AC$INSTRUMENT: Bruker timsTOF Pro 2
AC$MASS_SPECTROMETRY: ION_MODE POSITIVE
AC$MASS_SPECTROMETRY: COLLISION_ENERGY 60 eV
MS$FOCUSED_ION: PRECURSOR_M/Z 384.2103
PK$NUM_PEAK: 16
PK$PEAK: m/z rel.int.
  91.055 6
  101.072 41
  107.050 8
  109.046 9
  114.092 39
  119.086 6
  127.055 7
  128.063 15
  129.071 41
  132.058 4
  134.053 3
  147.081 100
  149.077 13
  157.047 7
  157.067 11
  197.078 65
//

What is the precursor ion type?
[M+H]+
Calculate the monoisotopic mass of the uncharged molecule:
383.2020
Formula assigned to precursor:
C19H28F2N3O3+
For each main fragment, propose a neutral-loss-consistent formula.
197.078 C11H11F2O+, 157.047 C8H7F2O+, 114.092 C6H12NO+, 101.072 C4H9N2O+
Suggest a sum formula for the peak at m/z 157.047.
C8H7F2O+
Which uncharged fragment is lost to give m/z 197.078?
C8H17N3O2
Deduce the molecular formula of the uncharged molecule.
C19H27F2N3O3
Equivalents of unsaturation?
7
What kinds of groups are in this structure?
tertiary amine, urea, benzene ring, morpholine
Give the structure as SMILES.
CN(CCN1CCOCC1)C(=O)NC1CCCc2cc(OC(F)F)ccc21
